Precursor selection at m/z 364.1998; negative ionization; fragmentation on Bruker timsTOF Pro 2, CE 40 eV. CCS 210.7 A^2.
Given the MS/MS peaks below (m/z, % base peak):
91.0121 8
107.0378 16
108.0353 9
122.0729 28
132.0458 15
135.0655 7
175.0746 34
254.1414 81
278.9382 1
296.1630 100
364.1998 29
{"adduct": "[M-H]-", "formula": "C18H23N9", "smiles": "n1c(N2CCCC(Nc3cc(-n4cccn4)nc(N)n3)C2)cc(C)nc1C"}
